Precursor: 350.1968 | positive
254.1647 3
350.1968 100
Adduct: [M+H]+
Neutral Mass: 349.1903
Formula: C20H23N5O
Precursor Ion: C20H24N5O+
Smiles: C1CN(c2ccc3c(C)cc(C)nc3n2)CCC1COc1cnccn1
Name: 2,4-dimethyl-7-{4-[(pyrazin-2-yloxy)methyl]piperidin-1-yl}-1,8-naphthyridine
Instrument: Orbitrap ID-X
Collision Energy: 20% (normalized)
